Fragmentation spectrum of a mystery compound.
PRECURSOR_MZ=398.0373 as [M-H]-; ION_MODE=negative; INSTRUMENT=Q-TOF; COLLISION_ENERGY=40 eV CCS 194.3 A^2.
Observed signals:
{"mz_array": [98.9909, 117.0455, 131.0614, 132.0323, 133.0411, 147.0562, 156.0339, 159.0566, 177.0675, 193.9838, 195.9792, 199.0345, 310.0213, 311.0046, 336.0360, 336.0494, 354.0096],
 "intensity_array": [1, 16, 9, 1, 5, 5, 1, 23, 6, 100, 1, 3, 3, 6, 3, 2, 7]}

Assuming [M-H]-, subtracting the adduct gives 398.0373 + 1.0073 = 399.0446 Da for the neutral.
Accurate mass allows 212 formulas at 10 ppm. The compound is C19H14ClN3O3S (+0.3 ppm, 14 rings plus double bonds).
Sub-formulas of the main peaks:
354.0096 C17H9ClN3O2S-, loss of C2H4O
311.0046 C16H8ClN2OS-, loss of C3H5NO2
193.9838 C9H5ClNS-, loss of C10H8N2O3
177.0675 C9H9N2O2-, loss of C10H4ClNOS
159.0566 C9H7N2O-, loss of C10H6ClNO2S
131.0614 C8H7N2-, loss of C11H6ClNO3S
117.0455 C7H5N2-, loss of C12H8ClNO3S
Spectrum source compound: O=C(Nc1ccccc1N1CCOC1=O)c1csc(-c2cccc(Cl)c2)n1, C19H14ClN3O3S.
